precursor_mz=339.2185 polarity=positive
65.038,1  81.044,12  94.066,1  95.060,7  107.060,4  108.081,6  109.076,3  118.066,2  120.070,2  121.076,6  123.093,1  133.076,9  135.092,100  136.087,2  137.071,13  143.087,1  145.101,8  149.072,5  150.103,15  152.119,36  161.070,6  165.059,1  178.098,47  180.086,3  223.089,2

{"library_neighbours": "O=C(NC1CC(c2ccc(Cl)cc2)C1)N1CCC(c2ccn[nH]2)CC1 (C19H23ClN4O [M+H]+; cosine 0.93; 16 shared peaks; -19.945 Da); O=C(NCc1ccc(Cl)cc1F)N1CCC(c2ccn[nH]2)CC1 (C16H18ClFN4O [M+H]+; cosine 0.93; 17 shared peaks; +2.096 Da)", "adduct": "[M+H]+", "candidate_formulas": "C20H26N4O (+1.7 ppm), C14H31ClN4O3 (+8.1 ppm), C18H36Cl2O (-9.2 ppm); 25 CHNOPSFCl formulas within 10 ppm", "formula": "C20H26N4O", "fragments": "178.098 C9H12N3O+, 152.119 C8H14N3+, 150.103 C8H12N3+, 137.071 C7H9N2O+, 135.092 C8H11N2+", "groups": "urea, benzene ring, piperidine, pyrazole", "smiles": "CC1(CNC(=O)N2CCC(c3ccn[nH]3)CC2)Cc2ccccc2C1", "name": "N-[(2-methyl-2,3-dihydro-1H-inden-2-yl)methyl]-4-(1H-pyrazol-5-yl)piperidine-1-carboxamide", "instrument": "Bruker timsTOF Pro 2", "collision_energy": "40 eV", "ccs": "178.1"}
